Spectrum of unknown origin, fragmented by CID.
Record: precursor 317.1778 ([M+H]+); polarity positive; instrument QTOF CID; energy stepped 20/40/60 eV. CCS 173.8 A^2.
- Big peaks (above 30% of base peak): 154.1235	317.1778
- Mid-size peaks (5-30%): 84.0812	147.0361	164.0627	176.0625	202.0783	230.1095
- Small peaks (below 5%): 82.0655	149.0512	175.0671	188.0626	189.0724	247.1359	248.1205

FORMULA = C17H21FN4O
NAME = N-[1-(6-fluoroquinazolin-4-yl)piperidin-3-yl]butanamide
SMILES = c1nc(N2CCCC(NC(=O)CCC)C2)c2cc(F)ccc2n1
